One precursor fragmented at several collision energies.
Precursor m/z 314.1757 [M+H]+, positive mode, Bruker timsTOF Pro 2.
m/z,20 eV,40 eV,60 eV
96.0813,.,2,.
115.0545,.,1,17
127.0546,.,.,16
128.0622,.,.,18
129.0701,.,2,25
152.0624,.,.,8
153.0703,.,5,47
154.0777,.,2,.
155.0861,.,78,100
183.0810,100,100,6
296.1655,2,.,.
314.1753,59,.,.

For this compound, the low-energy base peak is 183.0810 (C13H11O+) and the high-energy base peak is 155.0861 (C12H11+).
FRAGMENTS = 183.0810 C13H11O+, 155.0861 C12H11+, 153.0703 C12H9+
FORMULA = C19H23NO3
SMILES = c1(C)ccc2c(C(=O)N3CCC(O)(CO)CC3)c(C)ccc2c1
NAME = 1-(2,6-dimethylnaphthalene-1-carbonyl)-4-(hydroxymethyl)piperidin-4-ol
